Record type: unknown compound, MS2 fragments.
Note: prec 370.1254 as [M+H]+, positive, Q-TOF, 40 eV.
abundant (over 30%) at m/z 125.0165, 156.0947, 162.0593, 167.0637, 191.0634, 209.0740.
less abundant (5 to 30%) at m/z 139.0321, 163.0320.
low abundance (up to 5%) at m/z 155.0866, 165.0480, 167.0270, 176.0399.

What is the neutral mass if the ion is [M+H]+? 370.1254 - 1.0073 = 369.1181 Da.
We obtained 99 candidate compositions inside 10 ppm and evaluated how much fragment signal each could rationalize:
C16H23N3O3S2 +0.1 ppm, 100%
C8H16F5N7O4 -0.7 ppm, 100%
C11H15F4N7O3 +2.4 ppm, 100%
C17H16FN7S +2.5 ppm, 100%
C18H24ClNO3S +4.3 ppm, 100%
Explained-intensity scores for C18H24ClNO3S and C16H23N3O3S2 are indistinguishable; the molecular formula is C18H24ClNO3S (+4.3 ppm, RDBE 7).
Annotated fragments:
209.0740 C12H14ClO+, loss of C6H11NO2S
191.0634 C12H12Cl+, loss of C6H13NO3S
167.0637 C10H12Cl+, loss of C8H13NO3S
162.0593 C6H12NO2S+, loss of C12H13ClO
125.0165 C7H6Cl+, loss of C11H19NO3S; chlorobenzyl
Record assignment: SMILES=CC(C)(CC(=O)N1CC2CCS(=O)(=O)C2C1)Cc1ccc(Cl)cc1; formula=C18H24ClNO3S
